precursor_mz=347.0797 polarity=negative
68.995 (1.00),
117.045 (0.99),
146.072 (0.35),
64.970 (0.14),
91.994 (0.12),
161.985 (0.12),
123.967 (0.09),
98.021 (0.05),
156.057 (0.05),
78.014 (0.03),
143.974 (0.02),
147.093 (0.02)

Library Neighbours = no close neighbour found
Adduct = [M-H]-
Formula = C13H15F3N4O2S
Fragments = 161.985 C2H3F3NO2S-, 146.072 C8H8N3-, 117.045 C7H5N2-, 68.995 CF3-, 64.970 HO2S-
Rdbe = 7
Groups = sulfonamide, benzene ring, imidazole, trifluoromethyl
Smiles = O=S(=O)(NCc1nc2ccccc2n1C1CC1)NCC(F)(F)F
Instrument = Bruker timsTOF Pro 2
Collision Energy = 60 eV
Ccs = 190.6
